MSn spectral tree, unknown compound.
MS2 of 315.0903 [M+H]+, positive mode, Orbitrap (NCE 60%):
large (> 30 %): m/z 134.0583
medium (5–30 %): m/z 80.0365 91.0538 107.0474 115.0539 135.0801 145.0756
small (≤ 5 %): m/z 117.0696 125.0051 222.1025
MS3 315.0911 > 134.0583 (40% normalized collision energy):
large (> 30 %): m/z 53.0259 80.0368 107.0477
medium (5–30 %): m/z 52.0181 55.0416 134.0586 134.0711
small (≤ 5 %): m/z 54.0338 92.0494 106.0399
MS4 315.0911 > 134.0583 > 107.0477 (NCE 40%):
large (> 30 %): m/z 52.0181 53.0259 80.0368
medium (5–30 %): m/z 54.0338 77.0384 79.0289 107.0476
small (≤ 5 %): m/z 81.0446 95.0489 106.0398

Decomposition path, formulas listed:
C15H15N4O2S+ -(C9H9O2S)-> C6H6N4+ -(CHN)-> C5H5N3+
formula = C15H14N4O2S
smiles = O=S(=O)(Nc1cccn2cnnc12)c1ccc2c(c1)CCC2
name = N-{[1,2,4]TRIAZOLO[4,3-A]PYRIDIN-8-YL}-2,3-DIHYDRO-1H-INDENE-5-SULFONAMIDE
